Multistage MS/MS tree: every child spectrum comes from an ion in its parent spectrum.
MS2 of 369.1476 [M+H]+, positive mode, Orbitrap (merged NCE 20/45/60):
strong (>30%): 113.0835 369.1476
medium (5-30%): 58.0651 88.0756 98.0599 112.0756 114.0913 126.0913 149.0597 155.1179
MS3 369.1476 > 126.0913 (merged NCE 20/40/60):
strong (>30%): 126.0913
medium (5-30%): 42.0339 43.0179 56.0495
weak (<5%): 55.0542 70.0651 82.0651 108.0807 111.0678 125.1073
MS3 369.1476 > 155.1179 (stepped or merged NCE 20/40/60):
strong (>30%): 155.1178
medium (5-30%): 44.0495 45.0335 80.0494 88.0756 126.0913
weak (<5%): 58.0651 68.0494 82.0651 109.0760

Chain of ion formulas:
C17H25N2O5S+ -(C10H13NO4S)-> C7H12NO+
C17H25N2O5S+ -(C9H10O4S)-> C8H15N2O+
1. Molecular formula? C17H24N2O5S
2. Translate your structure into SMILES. Cc1cc(S(=O)(=O)N2CCC3OCCN(C)C3C2)cc(C(=O)O)c1C
3. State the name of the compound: 2,3-dimethyl-5-({4-methyl-octahydro-2H-pyrido[4,3-b][1,4]oxazin-6-yl}sulfonyl)benzoic acid
